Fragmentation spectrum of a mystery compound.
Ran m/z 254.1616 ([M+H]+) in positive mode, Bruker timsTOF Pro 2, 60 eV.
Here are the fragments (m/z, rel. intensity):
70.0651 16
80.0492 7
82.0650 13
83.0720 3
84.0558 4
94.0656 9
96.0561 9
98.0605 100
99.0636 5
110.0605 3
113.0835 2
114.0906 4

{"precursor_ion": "C11H20N5O2+", "fragments": "98.0605 C5H8NO+; 82.0650 C5H8N+; 70.0651 C4H8N+", "formula": "C11H19N5O2", "groups": "amide; methoxy; tertiary amine; pyrrolidine", "smiles": "COCC1(C(N)=O)CCCN1Cc1nc(C)n[nH]1"}
